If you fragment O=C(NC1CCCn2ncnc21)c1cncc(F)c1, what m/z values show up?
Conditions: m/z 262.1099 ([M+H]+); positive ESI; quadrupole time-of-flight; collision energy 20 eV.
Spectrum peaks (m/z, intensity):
dominant: 122.072 262.110 [C12H13FN5O+]
intermediate: 124.020 [C6H3FNO+]
